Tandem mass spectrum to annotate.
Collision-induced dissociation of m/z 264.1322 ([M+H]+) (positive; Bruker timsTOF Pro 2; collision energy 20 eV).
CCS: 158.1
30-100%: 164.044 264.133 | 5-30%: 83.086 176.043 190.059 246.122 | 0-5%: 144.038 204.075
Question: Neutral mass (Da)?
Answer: 263.1245
Question: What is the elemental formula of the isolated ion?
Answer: C11H17F3N3O+
Question: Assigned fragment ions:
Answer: 246.122 C11H15F3N3+; 190.059 C7H7F3N3+; 176.043 C6H5F3N3+; 164.044 C5H5F3N3+; 83.086 C6H11+
Question: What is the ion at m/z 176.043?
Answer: C6H5F3N3+
Question: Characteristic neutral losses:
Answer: H2O (water) to 246.122
Question: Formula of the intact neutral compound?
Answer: C11H16F3N3O
Question: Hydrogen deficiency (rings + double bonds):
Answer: 4
Question: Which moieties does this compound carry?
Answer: alcohol; pyrimidine; trifluoromethyl
Question: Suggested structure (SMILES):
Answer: CC(C)CC(CO)Nc1nccc(C(F)(F)F)n1
